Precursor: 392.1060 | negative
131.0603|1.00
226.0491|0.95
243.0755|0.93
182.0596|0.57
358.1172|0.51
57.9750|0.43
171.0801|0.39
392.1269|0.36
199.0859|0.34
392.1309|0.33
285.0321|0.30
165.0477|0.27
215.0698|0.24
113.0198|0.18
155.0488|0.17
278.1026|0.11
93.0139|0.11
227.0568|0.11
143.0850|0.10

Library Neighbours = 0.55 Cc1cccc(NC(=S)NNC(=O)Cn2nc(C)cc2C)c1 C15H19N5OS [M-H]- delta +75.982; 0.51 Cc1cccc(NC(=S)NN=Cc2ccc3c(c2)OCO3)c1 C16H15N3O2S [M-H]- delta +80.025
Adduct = [M-H]-
Formula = C21H19N3O3S
Smiles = Cc1cc(C(=O)O)ccc1-c1ccc(C=NNC(=S)NCc2ccccc2)o1
Instrument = Orbitrap ID-X
Collision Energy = NCE 20/30/60 merged
